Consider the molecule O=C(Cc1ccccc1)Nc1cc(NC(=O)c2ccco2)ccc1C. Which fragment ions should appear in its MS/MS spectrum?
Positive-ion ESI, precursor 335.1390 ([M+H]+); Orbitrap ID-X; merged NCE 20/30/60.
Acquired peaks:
| ProductMz | rel. int. | Annotation |
| ---: | ---: | ---: |
| 91.0538 | 56 | C7H7+ |
| 95.0123 | 23 | C5H3O2+ |
| 106.0647 | 14 | C7H8N+ |
| 121.0756 | 15 | C7H9N2+ |
| 124.0752 | 20 |  |
| 149.0705 | 28 | C8H9N2O+ |
| 157.0755 | 27 | C10H9N2+ |
| 158.0834 | 8 | C10H10N2+ |
| 175.0859 | 5 | C10H11N2O+ |
| 185.0708 | 79 | C11H9N2O+ |
| 189.1024 | 5 | C11H13N2O+ |
| 203.0812 | 17 | C11H11N2O2+ |
| 217.0971 | 36 | C12H13N2O2+ |
| 267.1129 | 38 | C16H15N2O2+ |
| 317.1292 | 16 | C20H17N2O2+ |
| 335.1393 | 100 | C20H19N2O3+ |
